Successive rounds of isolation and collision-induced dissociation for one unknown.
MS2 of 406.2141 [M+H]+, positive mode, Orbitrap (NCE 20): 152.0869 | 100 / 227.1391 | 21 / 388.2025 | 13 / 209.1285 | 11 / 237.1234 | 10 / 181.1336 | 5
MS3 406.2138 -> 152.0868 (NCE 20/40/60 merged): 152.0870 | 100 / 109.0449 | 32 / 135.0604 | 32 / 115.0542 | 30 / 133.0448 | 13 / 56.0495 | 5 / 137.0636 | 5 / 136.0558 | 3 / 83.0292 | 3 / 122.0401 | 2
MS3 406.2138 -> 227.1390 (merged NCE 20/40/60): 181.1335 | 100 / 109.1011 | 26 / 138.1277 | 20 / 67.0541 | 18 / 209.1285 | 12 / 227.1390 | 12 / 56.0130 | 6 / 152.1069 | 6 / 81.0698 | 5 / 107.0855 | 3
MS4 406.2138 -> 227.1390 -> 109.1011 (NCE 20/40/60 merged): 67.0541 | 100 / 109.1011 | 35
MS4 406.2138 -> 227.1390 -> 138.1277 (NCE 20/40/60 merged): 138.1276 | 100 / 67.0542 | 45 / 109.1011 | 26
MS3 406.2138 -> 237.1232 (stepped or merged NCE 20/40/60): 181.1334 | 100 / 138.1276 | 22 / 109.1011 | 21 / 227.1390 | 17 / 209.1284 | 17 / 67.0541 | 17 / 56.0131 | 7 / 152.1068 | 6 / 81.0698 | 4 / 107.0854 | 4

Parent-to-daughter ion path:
C21H29FN3O4+ -(C12H18N2O4)-> C9H11FN+
C21H29FN3O4+ -(C9H12FNO)-> C12H17N2O3+
{"formula": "C21H28FN3O4", "smiles": "CC1CC(C)CC2(C1)NC(=O)N(CC(=O)NC(C)C(O)c1ccc(F)cc1)C2=O"}
